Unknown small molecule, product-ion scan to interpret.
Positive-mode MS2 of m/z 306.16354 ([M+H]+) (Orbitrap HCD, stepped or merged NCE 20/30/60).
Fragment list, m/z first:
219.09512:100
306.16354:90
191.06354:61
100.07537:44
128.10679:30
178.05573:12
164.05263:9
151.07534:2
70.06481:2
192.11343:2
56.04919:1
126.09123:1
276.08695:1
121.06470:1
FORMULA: C16H23N3OS
SMILES: N(CCCN1CCOCC1)c1nc2c(C)c(C)ccc2s1
